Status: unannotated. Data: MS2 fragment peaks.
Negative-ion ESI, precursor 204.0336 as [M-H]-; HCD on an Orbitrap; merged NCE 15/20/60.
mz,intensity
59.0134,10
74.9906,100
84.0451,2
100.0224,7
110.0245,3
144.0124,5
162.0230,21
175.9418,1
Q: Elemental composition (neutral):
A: C7H11NO4S
Q: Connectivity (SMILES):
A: CC(=O)NC(CSC(C)=O)C(=O)O
Q: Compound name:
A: Dacisteine
